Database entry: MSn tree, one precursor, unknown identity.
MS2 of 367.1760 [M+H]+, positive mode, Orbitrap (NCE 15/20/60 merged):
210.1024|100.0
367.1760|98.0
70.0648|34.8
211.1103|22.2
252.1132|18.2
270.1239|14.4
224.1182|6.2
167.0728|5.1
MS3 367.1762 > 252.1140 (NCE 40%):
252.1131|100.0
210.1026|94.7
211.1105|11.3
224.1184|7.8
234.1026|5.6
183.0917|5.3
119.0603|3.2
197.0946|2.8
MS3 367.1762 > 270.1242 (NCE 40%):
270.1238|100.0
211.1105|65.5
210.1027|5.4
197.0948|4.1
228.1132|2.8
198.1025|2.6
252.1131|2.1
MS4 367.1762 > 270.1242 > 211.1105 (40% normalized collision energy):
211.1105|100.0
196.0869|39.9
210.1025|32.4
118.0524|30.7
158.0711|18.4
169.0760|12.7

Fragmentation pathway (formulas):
C20H23N4O3+ -(C5H9NO2)-> C15H14N3O+
Anyone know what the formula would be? C20H22N4O3. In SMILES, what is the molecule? C1CCC(C(=O)O)N1C(=O)CCc1c(C)nc2c3ccccc3nn2c1C.
